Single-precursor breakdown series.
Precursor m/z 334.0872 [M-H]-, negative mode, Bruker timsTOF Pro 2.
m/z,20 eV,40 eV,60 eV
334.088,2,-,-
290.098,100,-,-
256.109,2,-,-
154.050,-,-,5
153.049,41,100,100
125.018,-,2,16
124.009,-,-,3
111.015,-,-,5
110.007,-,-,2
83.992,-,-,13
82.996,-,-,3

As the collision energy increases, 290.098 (C14H16N3O2S-) gives way to 153.049 (C7H9N2S-) as the dominant ion.
Q: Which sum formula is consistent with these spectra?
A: C15H17N3O4S
Q: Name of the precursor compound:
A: 2-{1-[2-(3,5-dimethyl-1,2-oxazol-4-yl)acetyl]pyrrolidin-2-yl}-1,3-thiazole-4-carboxylic acid
Q: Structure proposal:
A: Cc1noc(C)c1CC(=O)N1CCCC1c1nc(C(=O)O)cs1
